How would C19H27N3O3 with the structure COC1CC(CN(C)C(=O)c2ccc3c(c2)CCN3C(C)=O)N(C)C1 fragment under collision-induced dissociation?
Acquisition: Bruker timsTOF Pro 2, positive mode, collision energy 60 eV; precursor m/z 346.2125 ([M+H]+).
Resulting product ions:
146.0608 100 "C9H8NO+" | 118.0659 41 "C8H8N+" | 117.0581 7 "C8H7N+" | 91.0548 5 "C7H7+" | 188.0712 5 "C11H10NO2+"
Collision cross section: 187.4
